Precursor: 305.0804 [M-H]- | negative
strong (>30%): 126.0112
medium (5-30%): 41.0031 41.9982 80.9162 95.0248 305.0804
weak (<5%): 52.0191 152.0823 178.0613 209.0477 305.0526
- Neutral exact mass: 306.0884
- Possible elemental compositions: C8H16F2N2O8 (+0.7 ppm), C12H19FN2O2S2 (+1.6 ppm), C14H15ClN4O2 (-2.2 ppm), C12H19O7P (+2.7 ppm); 34 CHNOPSFCl formulas within 5 ppm
- Best-fit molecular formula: C14H15ClN4O2
- Any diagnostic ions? 41.9982 = cyanate
- Canonical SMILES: O=C(NCCCn1ncccc1=O)Nc1ccc(Cl)cc1
- MS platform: Orbitrap ID-X, MSn scans merged into one pseudo-MS2
- Energy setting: merged NCE 15/20/40/60
